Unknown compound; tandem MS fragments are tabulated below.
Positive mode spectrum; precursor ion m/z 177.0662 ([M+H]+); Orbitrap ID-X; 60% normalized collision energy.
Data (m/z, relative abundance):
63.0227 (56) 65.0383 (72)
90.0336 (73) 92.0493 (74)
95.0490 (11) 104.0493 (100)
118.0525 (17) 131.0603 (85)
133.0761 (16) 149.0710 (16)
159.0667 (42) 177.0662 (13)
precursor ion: C9H9N2O2+
neutral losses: CO (carbon monoxide) to 149.0710, CO2 (carbon dioxide) to 133.0761, CH2O2 (formic acid (or H2O + CO)) to 131.0603
formula: C9H8N2O2
smiles: Cn1cnc2cccc(C(=O)O)c21
